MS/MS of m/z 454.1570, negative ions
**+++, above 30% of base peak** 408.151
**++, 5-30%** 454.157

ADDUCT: [M+HCOO]-
CANDIDATE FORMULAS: C14H28F4N3O2PS (+2.9 ppm), C23H21F2N3O2 (-3.4 ppm), C18H27N5O2S2 (-4.4 ppm); 68 CHNOPSFCl formulas within 5 ppm
FORMULA: C23H21F2N3O2
RDBE: 14
GROUPS: amide; benzene ring; pyridine; aryl fluoride
SMILES: Cc1cc(CNC(=O)c2cncc(C(=O)NCc3ccc(F)c(C)c3)c2)ccc1F
INSTRUMENT: Orbitrap ID-X
COLLISION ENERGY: NCE 15%
